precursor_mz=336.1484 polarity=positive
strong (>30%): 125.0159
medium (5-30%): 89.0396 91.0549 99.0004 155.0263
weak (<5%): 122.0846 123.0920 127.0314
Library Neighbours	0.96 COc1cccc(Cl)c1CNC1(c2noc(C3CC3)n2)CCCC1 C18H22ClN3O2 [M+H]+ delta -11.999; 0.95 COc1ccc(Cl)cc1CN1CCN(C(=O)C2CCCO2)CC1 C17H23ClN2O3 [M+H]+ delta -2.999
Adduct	[M+H]+
Formula	C17H22ClN3O2
Fragments	155.0263 C8H8ClO+; 127.0314 C7H8Cl+; 125.0159 C7H6Cl+; 99.0004 C5H4Cl+; 91.0549 C7H7+; 89.0396 C7H5+
Smiles	COc1cccc(Cl)c1CNCC1CCOC1c1ccnn1C
Instrument	Bruker timsTOF Pro 2
Collision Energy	60 eV
Ccs	173.7
